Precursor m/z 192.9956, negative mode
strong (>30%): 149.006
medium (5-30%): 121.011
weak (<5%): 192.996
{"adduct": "[M-H]-", "neutral_mass": "194.0038", "formula": "C9H6O3S", "neutral_losses": "CO2 (carbon dioxide) to 149.006", "smiles": "O=C(O)c1cc(O)c2ccsc2c1", "instrument": "Orbitrap ID-X", "collision_energy": "NCE 30"}
